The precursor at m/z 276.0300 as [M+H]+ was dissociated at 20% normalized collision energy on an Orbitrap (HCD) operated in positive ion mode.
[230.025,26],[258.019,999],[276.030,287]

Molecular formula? C11H8F3NO2S. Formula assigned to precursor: C11H9F3NO2S+. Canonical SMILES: C(CC(=O)O)c1nc2cc(C(F)(F)F)ccc2s1.
